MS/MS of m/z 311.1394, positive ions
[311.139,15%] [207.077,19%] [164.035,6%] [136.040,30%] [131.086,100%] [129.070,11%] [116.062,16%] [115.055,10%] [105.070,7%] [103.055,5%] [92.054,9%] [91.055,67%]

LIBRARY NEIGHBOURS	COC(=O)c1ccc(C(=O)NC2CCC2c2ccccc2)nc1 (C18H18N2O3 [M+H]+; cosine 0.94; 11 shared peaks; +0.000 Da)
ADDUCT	[M+H]+
CANDIDATE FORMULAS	C18H18N2O3 (+1.2 ppm), C17H23ClO3 (-4.7 ppm), C11H23FN4OS2 (+7.7 ppm), C14H24ClFO4 (-8.4 ppm); 40 CHNOPSFCl formulas within 10 ppm
FORMULA	C18H18N2O3
FRAGMENTS	207.077 C10H11N2O3+, 136.040 C7H6NO2+, 131.086 C10H11+, 116.062 C9H8+, 91.055 C7H7+
DIAGNOSTIC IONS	91.055 = benzyl/tropylium
SMILES	COC(=O)c1cccc(C(=O)NC2CCC2c2ccccc2)n1
INSTRUMENT	Bruker timsTOF Pro 2
COLLISION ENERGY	stepped 20/40/60 eV
CCS	173.9
